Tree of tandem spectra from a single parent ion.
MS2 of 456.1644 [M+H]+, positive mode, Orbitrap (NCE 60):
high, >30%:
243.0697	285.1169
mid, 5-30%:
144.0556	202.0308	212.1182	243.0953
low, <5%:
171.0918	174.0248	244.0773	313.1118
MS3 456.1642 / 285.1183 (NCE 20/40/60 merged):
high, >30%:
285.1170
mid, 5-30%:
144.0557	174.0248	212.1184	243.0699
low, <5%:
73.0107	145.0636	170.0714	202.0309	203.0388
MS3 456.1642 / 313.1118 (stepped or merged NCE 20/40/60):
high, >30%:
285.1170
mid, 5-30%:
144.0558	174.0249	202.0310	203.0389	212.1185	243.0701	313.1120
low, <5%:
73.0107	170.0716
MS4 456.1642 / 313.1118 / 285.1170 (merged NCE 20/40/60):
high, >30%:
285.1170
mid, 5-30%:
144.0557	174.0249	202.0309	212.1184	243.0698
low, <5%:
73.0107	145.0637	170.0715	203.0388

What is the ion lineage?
C21H26N7OS2+, minus C6H9N3OS gives C15H17N4S+
C21H26N7OS2+, minus C5H9N3S gives C16H17N4OS+, minus CO gives C15H17N4S+
Formula: C21H25N7OS2
Smiles: CCCc1nnc(NC(=O)C(CC)Sc2nnc3c4ccccc4n(CCC)c3n2)s1
